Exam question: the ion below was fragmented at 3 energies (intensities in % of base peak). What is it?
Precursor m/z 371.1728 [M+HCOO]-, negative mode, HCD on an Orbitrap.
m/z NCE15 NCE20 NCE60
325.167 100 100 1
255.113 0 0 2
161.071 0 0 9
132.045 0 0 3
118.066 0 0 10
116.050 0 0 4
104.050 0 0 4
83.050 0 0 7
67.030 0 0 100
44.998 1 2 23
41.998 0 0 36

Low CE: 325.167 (C18H21N4O2-) most intense. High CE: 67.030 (C3H3N2-) most intense.
1. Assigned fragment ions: 325.167 C18H21N4O2-; 118.066 C8H8N-; 67.030 C3H3N2-; 41.998 CNO-
2. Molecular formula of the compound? C18H22N4O2
3. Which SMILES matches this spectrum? O=C(NC1CC(Cn2cccn2)CC1O)c1ccnc2c1CCC2
